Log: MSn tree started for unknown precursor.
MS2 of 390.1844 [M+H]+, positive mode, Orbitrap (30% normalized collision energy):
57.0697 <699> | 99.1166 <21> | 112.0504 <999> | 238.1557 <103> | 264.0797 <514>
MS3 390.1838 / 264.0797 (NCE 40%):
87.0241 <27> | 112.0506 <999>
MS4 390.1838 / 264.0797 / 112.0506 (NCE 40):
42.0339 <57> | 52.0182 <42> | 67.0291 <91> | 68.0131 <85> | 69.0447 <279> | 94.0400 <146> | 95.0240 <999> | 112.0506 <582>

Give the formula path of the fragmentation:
C17H26F2N3O5+, minus C8H14O gives C9H12F2N3O4+, minus C5H6F2O3 gives C4H6N3O+
{"formula": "C17H25F2N3O5", "smiles": "CCCC(CCC)C(=O)Nc1ccn(C2OC(CO)C(O)C2(F)F)c(=O)n1"}
